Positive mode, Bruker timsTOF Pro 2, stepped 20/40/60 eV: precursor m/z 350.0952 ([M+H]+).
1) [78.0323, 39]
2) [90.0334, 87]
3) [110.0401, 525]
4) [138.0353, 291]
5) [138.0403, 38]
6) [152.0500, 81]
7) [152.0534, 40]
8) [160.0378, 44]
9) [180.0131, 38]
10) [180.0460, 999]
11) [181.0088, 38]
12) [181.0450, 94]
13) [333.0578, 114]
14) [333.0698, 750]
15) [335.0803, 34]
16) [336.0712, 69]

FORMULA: C16H16FN3O3S
FRAGMENTS: 333.0698 C16H14FN2O3S+; 333.0578 C15H12FN3O3S+; 180.0460 C9H7FNO2+; 160.0378 C9H6NO2+; 138.0353 C7H5FNO+; 110.0401 C6H5FN+; 90.0334 C6H4N+
SMILES: CC(=O)Nc1cc(C(=O)Nc2sc(C)c(C)c2C(N)=O)ccc1F
